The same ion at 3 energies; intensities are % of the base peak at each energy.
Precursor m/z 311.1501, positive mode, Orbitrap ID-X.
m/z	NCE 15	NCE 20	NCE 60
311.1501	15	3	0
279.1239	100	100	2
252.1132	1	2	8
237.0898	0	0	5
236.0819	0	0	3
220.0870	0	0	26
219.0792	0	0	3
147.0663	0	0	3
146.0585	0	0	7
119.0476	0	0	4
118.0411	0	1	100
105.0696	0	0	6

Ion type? [M+H]+
Peak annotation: 279.1239 C16H15N4O+
Give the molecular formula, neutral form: C17H18N4O2
Suggested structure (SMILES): COc1ccccc1C(CNc1ncnc2cnccc12)OC
